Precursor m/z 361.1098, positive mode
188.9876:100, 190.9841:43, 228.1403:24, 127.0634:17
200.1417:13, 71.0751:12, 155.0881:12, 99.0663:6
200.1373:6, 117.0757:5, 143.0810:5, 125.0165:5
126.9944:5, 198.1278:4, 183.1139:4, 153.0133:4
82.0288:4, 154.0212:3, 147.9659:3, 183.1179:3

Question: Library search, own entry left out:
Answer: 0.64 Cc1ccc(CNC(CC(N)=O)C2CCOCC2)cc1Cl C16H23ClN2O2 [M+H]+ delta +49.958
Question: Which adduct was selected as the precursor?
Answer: [M+H]+
Question: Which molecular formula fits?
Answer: C16H22Cl2N2O3
Question: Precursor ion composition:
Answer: C16H23Cl2N2O3+
Question: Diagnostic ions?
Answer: 125.0165 = chlorobenzyl
Question: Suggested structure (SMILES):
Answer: CC(Oc1ccc(Cl)cc1Cl)C(=O)N(C)CC(=O)NC(C)(C)C
Question: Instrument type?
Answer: Bruker timsTOF Pro 2
Question: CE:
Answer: 40 eV
